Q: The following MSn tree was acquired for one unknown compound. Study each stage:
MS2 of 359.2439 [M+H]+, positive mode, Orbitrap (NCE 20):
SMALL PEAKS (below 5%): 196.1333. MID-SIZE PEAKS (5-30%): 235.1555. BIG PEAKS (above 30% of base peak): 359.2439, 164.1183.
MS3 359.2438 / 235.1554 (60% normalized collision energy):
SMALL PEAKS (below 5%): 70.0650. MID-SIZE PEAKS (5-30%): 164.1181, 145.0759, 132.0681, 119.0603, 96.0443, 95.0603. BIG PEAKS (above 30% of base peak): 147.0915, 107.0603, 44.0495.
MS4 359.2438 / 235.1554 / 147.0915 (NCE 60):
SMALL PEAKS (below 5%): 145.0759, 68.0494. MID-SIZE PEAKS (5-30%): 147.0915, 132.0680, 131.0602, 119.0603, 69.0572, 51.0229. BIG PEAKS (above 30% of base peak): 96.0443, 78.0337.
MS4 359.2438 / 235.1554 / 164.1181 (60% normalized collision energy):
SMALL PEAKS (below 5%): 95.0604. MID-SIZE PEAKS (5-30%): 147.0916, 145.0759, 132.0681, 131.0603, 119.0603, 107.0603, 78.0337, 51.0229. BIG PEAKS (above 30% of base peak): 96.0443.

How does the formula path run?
C20H31N4O2+, minus C8H12O gives C12H19N4O+, minus C3H8N2O gives C9H11N2+
C20H31N4O2+, minus C8H12O gives C12H19N4O+, minus C3H5NO gives C9H14N3+
Molecular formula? C20H30N4O2. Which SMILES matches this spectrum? CC(NC(=O)CC1CCCCC1)C(=O)NC1CCN(c2ccccn2)C1.
